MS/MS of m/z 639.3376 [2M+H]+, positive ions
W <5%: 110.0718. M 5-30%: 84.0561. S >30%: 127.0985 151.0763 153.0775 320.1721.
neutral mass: 319.1644
formula: C15H21N5O3
fragments: 320.1721 C15H22N5O3+; 153.0775 C6H9N4O+; 151.0763 C9H11O2+; 127.0985 C5H11N4+; 84.0561 C3H6N3+
rdbe: 8
smiles: COc1ccc(CNC(=O)NC(C)c2nncn2C)cc1OC
instrument: Bruker timsTOF Pro 2
collision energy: 20/40/60 eV combined
ccs: 236.5
